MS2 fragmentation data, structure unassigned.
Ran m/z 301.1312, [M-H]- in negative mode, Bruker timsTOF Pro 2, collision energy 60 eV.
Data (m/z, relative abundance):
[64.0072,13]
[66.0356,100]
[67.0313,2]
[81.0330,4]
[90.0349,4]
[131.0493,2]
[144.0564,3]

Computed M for [M-H]-: 301.1312 + 1.0073 = 302.1385
Formula: C15H18N4O3, +1.9 ppm, RDBE 9 (one of 32 candidates at 10 ppm).
So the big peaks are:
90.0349 C6H4N-, loss of C9H13N3O3
81.0330 C5H5O-, loss of C10H12N4O2
66.0356 C4H4N-, loss of C11H13N3O3
Bond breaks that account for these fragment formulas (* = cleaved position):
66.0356 *n1cccc1
Taken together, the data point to Cn1ncc(C(=O)NC2CCC(C(=O)O)C2)c1-n1cccc1 (C15H18N4O3).
